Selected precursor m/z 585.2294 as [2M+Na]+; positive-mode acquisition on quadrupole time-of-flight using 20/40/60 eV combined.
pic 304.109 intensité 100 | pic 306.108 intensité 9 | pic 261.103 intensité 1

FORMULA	C13H19N3O2S
RDBE	6
SMILES	Cc1ccc(C(=O)N2CCCCC2CNC(N)=O)s1
